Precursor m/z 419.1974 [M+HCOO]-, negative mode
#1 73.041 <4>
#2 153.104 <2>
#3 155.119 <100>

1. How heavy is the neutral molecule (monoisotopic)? 374.1988
2. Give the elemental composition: C16H30N4O4S
3. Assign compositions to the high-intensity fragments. 155.119 C8H15N2O-; 73.041 C2H5N2O-
4. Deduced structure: CS(=O)(=O)N1CCC(CNC(=O)NCC(=O)NC2CCCCC2)CC1
5. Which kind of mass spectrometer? Bruker timsTOF Pro 2
6. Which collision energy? 60 eV
7. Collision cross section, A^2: 199.5
